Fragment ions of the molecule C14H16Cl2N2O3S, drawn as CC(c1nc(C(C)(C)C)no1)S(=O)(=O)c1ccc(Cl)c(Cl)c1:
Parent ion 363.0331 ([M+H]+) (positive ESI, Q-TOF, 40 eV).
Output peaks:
**major, over 30%** 144.961; 154.110; 172.963; 192.928; 208.923
**moderate, 5 to 30%** 137.016; 164.933; 172.992
Ion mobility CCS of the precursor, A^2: 180.8
